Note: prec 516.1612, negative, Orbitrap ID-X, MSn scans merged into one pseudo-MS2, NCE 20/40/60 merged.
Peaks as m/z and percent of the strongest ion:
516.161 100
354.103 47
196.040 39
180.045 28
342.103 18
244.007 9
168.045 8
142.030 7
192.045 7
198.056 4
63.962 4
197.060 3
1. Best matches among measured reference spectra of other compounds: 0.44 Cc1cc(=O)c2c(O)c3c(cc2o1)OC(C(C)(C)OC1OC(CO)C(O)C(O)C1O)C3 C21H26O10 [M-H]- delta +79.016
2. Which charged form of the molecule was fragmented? [M-H]-
3. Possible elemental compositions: C25H28FN3O6S (+0.4 ppm), C18H34ClFN5O5PS (-1.2 ppm), C25H31N3O5S2 (-3.9 ppm); 198 CHNOPSFCl formulas within 5 ppm
4. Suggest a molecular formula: C25H31N3O5S2
5. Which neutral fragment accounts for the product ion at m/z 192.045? C12H24N2O4S2
6. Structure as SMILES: c12cc(S(=O)(=O)NC3CCCCC3)ccc1-c1ccc(S(=O)(=O)NC3CCCCC3)cc1C2=NO
7. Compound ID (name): FIN56
